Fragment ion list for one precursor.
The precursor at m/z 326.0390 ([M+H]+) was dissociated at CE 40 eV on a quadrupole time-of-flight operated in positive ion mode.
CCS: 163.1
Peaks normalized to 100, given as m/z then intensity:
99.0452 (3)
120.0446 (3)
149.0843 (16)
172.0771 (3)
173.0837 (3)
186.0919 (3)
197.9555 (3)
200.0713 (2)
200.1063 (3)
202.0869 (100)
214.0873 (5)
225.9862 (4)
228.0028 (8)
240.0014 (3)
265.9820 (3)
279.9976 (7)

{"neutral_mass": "325.0314", "precursor_ion": "C14H17BrNO3+", "fragments": "279.9976 C12H11BrNO2+; 228.0028 C9H11BrNO+; 214.0873 C13H12NO2+; 202.0869 C12H12NO2+; 149.0843 C9H11NO+", "formula": "C14H16BrNO3", "rdbe": "7", "groups": "amide, benzene ring, aryl bromide", "name": "6-bromo-2-methyl-4-(oxolane-3-carbonyl)-3,4-dihydro-2H-1,4-benzoxazine", "smiles": "CC1CN(C(=O)C2CCOC2)c2cc(Br)ccc2O1"}
